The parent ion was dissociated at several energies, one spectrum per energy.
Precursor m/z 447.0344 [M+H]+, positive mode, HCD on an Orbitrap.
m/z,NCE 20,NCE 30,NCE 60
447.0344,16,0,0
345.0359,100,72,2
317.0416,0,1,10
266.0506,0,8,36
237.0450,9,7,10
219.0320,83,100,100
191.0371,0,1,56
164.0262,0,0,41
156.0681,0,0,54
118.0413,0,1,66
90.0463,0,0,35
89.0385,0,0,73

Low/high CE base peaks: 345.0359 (C16H13N2O3S2+) / 219.0320 (C11H8ClN2O+).
- Label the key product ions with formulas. 345.0359 C16H13N2O3S2+; 219.0320 C11H8ClN2O+; 191.0371 C10H8ClN2+; 90.0463 C7H6+; 89.0385 C7H5+
- Anyone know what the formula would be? C19H15ClN4O3S2
- Which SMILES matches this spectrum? CS(=O)(=O)c1ccc2nc(NC(=O)c3cccc(Cn4cc(Cl)cn4)c3)sc2c1
- Proper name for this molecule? 3-[(4-chloro-1H-pyrazol-1-yl)methyl]-N-[6-(methylsulfonyl)-1,3-benzothiazol-2-yl]benzamide
